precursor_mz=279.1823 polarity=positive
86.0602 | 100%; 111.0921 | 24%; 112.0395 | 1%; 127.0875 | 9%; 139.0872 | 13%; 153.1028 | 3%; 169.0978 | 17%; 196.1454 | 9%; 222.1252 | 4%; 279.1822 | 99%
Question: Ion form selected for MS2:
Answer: [M+H]+
Question: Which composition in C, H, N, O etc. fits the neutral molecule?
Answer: C14H22N4O2
Question: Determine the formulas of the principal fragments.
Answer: 222.1252 C11H16N3O2+, 196.1454 C10H18N3O+, 169.0978 C8H13N2O2+, 139.0872 C7H11N2O+, 127.0875 C6H11N2O+, 111.0921 C6H11N2+, 86.0602 C4H8NO+
Question: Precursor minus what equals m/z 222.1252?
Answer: C3H7N
Question: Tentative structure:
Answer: Cc1nn(C)c(C)c1C1COCCN1C(=O)NC1CC1
Question: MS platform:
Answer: Bruker timsTOF Pro 2
Question: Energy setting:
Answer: 20 eV
Question: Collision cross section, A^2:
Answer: 166.5
